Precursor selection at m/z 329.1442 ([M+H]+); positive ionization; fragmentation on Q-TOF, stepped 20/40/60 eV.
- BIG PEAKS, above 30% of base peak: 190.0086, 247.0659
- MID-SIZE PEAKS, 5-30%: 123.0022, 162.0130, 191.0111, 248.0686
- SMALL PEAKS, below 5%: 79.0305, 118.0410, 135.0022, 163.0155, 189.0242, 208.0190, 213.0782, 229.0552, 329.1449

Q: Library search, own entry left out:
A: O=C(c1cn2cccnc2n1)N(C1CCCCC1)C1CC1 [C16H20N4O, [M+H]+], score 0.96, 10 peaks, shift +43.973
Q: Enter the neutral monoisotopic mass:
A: 328.1358
Q: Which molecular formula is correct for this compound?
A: C17H20N4OS
Q: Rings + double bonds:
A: 10
Q: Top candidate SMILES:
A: O=C(c1csc(-c2ncccn2)n1)N(C1CCCCC1)C1CC1
